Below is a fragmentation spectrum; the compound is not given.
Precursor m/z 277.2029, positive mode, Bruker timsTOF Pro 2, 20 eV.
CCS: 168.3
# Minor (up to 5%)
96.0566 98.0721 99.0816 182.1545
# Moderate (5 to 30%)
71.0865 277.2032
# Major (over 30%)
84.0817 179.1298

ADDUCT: [M+H]+
FORMULA: C15H24N4O
SMILES: CCC(CC)C(=O)N1CCC(Nc2cnccn2)CC1
NAME: 2-ethyl-1-{4-[(pyrazin-2-yl)amino]piperidin-1-yl}butan-1-one
